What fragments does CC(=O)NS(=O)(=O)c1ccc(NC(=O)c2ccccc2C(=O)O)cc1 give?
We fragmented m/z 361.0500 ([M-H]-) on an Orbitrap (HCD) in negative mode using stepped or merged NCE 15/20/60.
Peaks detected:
mz,intensity
41.998,21
77.965,4
79.957,18
120.983,8
196.076,21
213.033,100
317.059,18
361.049,6
